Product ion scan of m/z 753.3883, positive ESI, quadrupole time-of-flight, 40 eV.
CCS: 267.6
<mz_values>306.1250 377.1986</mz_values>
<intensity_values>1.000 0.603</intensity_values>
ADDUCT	[2M+H]+
FORMULA	C22H24N4O2
FRAGMENTS	377.1986 C22H25N4O2+, 306.1250 C18H16N3O2+
SMILES	Cc1cc(C(=O)N2CCCC2)ccc1NCc1cc(=O)n2cccc(C)c2n1
NAME	9-methyl-2-({[2-methyl-4-(pyrrolidine-1-carbonyl)phenyl]amino}methyl)-4H-pyrido[1,2-a]pyrimidin-4-one
